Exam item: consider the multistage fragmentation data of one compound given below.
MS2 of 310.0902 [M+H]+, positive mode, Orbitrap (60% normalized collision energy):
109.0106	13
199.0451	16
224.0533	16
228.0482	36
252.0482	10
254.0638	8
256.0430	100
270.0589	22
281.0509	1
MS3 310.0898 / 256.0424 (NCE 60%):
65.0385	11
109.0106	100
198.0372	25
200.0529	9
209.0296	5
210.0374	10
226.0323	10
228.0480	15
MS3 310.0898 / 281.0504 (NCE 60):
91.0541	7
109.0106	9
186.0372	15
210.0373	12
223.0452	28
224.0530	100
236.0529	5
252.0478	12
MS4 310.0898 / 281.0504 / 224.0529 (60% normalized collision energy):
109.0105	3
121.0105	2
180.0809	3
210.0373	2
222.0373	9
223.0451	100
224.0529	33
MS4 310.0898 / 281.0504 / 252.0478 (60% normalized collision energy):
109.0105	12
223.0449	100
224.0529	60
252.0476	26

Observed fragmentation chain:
C18H16NO2S+, minus C4H6 gives C14H10NO2S+
C18H16NO2S+, minus C2H5 gives C16H11NO2S+, minus C2HO2 gives C14H10NS+
C18H16NO2S+, minus C2H5 gives C16H11NO2S+, minus CHO gives C15H10NOS+
{"formula": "C18H15NO2S", "smiles": "C#CCOc1ccc(-c2nc3ccccc3s2)cc1OCC", "name": "2-[3-ethoxy-4-(2-propynyloxy)phenyl]-1,3-benzothiazole"}
